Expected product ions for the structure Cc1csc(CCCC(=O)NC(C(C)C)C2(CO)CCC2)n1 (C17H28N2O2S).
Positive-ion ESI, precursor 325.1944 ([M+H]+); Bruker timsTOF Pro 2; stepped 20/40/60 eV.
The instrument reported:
+++, > 30 % at m/z 325.195 [C17H29N2O2S+]; 140.053 [C7H10NS+]; 168.049 [C8H10NOS+].
++, 5–30 % at m/z 81.070 [C6H9+]; 307.184 [C17H27N2OS+]; 112.022 [C5H6NS+]; 167.064 [C8H11N2S+]; 123.117 [C9H15+]; 79.054 [C6H7+].
+, ≤ 5 % at m/z 142.050; 185.075 [C8H13N2OS+]; 170.045; 95.086 [C7H11+]; 73.011; 140.144 [C9H18N+]; 67.055 [C5H7+]; 126.037 [C6H8NS+].
